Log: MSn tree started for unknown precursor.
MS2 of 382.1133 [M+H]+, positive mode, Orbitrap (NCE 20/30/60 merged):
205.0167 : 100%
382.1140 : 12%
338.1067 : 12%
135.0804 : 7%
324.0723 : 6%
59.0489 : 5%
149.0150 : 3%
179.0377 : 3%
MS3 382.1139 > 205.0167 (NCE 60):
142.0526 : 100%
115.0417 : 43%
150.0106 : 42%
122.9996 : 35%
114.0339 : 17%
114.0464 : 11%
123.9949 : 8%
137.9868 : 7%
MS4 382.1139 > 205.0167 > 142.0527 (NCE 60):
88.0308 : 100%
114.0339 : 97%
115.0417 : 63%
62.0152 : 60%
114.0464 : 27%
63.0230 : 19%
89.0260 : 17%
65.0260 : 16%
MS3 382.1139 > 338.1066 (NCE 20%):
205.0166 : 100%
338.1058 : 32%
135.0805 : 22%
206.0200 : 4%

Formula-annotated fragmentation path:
C19H18BClN3O3+ -(C9H12BNO2)-> C10H6ClN2O+ -(CClO)-> C9H6N2+
C19H18BClN3O3+ -(BHO2)-> C19H17ClN3O+
Formula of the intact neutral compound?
C19H17BClN3O3
Structure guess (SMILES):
c1cnn(-c2ccc(C(=O)Nc3ccc4c(c3)B(O)OC4(C)C)c(Cl)c2)c1
